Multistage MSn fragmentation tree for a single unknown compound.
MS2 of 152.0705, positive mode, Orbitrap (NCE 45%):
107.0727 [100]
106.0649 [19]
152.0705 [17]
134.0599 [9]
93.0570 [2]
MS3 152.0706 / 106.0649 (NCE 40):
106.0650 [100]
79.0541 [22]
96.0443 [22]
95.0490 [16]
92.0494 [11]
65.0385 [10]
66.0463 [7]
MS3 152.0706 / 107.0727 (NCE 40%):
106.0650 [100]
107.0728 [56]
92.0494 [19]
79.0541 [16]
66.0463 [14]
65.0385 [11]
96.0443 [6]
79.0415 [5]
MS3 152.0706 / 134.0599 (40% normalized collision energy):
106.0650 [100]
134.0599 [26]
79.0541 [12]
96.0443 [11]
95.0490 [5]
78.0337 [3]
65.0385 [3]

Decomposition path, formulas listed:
C8H10NO2+, minus CH2O2 gives C7H8N+
C8H10NO2+, minus CHO2 gives C7H9N+
C8H10NO2+, minus H2O gives C8H8NO+
Question: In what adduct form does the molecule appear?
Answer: [M+H]+
Question: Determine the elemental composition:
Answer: C8H9NO2
Question: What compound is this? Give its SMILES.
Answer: Cc1ncccc1CC(=O)O
